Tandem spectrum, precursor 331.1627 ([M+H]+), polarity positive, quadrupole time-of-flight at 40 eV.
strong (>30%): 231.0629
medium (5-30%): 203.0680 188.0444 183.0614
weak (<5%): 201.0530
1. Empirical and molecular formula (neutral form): C19H20F2N2O
2. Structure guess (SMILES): Cc1cc(F)ccc1-c1ccc(C(=O)N2CCC(CN)C2)cc1F
